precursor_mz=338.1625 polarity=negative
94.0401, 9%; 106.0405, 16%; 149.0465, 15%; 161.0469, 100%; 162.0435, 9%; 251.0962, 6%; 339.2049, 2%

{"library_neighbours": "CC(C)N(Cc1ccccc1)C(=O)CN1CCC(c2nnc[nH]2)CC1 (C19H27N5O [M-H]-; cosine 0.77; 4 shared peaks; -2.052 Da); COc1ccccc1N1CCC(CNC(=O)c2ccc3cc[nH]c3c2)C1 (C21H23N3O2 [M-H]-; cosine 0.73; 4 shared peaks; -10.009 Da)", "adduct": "[M-H]-", "candidate_formulas": "C18H21N5O2 (+0.7 ppm), C15H30FNO2S2 (-1.2 ppm), C14H29NO6S (-5.3 ppm), C15H27F2NO3S (+5.3 ppm); 32 CHNOPSFCl formulas within 10 ppm", "formula": "C18H21N5O2", "precursor_ion": "C18H20N5O2-", "rdbe": "11", "groups": "tertiary amine, benzene ring, morpholine, pyrimidine", "smiles": "C1CN(C(CNc2ncnc3onc(C)c23)c2ccccc2)CCO1", "instrument": "Bruker timsTOF Pro 2", "collision_energy": "40 eV", "ccs": "190.3"}
